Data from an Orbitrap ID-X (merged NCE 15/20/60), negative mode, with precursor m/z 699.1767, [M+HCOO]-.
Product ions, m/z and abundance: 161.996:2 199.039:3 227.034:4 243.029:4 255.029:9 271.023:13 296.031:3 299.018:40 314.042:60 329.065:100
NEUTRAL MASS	654.1796
PRECURSOR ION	C30H35O19-
FRAGMENTS	329.065 C17H13O7-, 314.042 C16H10O7-, 296.031 C16H8O6-
FORMULA	C29H34O17
RDBE	13
CLASS	Phenylpropanoids and polyketides > Isoflavonoids > Isoflavonoid O-glycosides
GROUPS	phenol; alcohol; methoxy; glycoside; benzene ring
SMILES	COc1cc2occ(-c3ccc(OC4OC(COC5OC(CO)C(O)C(O)C5O)C(O)C(O)C4O)c(O)c3)c(=O)c2c(OC)c1O
